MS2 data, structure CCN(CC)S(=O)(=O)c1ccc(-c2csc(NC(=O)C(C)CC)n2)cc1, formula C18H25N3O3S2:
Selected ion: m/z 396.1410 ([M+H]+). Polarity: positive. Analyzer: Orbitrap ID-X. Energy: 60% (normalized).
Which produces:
+++ (above 30% of base peak): 176.0405 [C9H8N2S+]. ++ (5-30%): 44.0496 [C2H6N+]; 57.0699 [C4H9+]; 72.0808 [C4H10N+]; 136.0428 [C4H10NO2S+]; 175.0328 [C9H7N2S+]; 312.0840 [C13H18N3O2S2+]. + (below 5%): 74.0964 [C4H12N+]; 108.0114 [C2H6NO2S+]; 134.0186; 177.0483 [C9H9N2S+]; 208.0306.
